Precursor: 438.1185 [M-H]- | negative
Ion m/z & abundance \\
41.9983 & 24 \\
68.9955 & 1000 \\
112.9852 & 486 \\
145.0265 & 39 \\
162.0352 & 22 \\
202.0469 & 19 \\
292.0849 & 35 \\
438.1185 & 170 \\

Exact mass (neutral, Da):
439.1274
Which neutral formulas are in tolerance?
C21H21ClF3N3O2 (-3.8 ppm), C16H27ClN3O7P (-4.0 ppm), C13H30NO11PS (-4.4 ppm), C15H21F4N7S2 (+5.0 ppm); 120 CHNOPSFCl formulas within 5 ppm
Write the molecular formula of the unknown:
C21H21ClF3N3O2
Can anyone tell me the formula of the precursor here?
C21H20ClF3N3O2-
Q: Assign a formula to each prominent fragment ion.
292.0849 C14H15ClN3O2-; 145.0265 C7H4F3-; 68.9955 CF3-
Any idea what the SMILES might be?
O=C(CNC(=O)c1cccc(C(F)(F)F)c1)NC1CCN(Cc2ccc(Cl)cc2)C1
Chemical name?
CCR2 antagonist 4
Instrument:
Orbitrap ID-X, MSn scans merged into one pseudo-MS2
CE:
merged NCE 20/30/40/60
